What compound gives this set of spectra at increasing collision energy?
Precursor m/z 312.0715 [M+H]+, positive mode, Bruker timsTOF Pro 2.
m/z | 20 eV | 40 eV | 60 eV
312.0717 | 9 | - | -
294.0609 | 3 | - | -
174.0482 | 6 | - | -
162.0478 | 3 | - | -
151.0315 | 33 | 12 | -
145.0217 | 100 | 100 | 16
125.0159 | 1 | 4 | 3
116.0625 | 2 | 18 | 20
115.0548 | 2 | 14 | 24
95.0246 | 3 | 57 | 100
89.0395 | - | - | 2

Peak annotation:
151.0315 C9H8Cl+; 116.0625 C4H7FN3+; 115.0548 C9H7+; 95.0246 C4H3N2O+
Deduce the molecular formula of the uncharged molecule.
C14H12ClF2N3O
Elucidated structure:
c1ccc(C2CC2NC(=O)c2ccn(C(F)F)n2)cc1Cl
